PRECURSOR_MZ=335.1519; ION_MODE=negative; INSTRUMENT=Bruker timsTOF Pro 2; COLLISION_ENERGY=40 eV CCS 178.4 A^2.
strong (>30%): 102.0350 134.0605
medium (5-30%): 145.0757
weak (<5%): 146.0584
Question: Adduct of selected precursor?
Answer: [M-H]-
Question: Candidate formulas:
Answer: C19H20N4O2 (+1.6 ppm), C13H22F2N4O4 (-5.2 ppm), C12H25FN6S2 (+7.6 ppm); 44 CHNOPSFCl formulas within 10 ppm
Question: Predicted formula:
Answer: C19H20N4O2
Question: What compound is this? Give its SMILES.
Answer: CN(Cc1cccc(C#N)c1)C(=O)NCCc1cccc(C(N)=O)c1
